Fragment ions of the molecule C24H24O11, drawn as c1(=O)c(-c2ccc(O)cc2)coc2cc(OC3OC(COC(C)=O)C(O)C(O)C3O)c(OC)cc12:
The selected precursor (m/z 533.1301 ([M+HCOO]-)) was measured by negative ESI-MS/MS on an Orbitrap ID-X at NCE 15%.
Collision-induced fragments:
mzs: [44.9979, 283.0600, 487.1226, 533.1277]
intensities: [3, 100, 83, 4]
ann: ["CHO2-", "C16H11O5-", "C24H23O11-", null]
